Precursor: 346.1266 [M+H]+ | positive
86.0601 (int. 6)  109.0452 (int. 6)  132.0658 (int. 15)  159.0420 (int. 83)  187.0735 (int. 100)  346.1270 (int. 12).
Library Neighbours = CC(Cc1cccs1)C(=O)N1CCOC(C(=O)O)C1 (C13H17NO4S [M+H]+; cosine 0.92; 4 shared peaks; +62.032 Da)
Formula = C16H18F3NO4
Precursor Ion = C16H19F3NO4+
Fragments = 187.0735 C10H10F3+; 132.0658 C5H10NO3+; 86.0601 C4H8NO+
Smiles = CC(C)(C(=O)N1CCOC(C(=O)O)C1)c1cccc(C(F)(F)F)c1
Name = 4-{2-methyl-2-[3-(trifluoromethyl)phenyl]propanoyl}morpholine-2-carboxylic acid
Instrument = Bruker timsTOF Pro 2
Collision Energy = stepped 20/40/60 eV
Ccs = 168.5
